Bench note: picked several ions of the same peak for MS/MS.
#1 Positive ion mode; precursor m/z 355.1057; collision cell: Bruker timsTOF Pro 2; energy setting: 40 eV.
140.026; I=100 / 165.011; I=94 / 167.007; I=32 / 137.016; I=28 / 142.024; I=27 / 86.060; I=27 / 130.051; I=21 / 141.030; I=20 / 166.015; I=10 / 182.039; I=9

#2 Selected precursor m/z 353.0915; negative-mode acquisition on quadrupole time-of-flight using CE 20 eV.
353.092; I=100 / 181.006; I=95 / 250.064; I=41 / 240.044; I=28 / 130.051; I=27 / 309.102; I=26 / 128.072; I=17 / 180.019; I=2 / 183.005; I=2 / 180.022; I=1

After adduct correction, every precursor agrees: 354.0984 from 355.1057 as [M+H]+, 354.0988 from 353.0915 as [M-H]-.
formula	C16H19ClN2O5
fragments	from the [M-H]- precursor, 309.102 C15H18ClN2O3-, 250.064 C13H13ClNO2-, 240.044 C11H11ClNO3-, 130.051 C5H8NO3-, 128.072 C6H10NO2-
smiles	CC(=O)NC(CC(=O)N1CCOCC1C(=O)O)c1ccc(Cl)cc1
name	4-[3-(4-chlorophenyl)-3-acetamidopropanoyl]morpholine-3-carboxylic acid
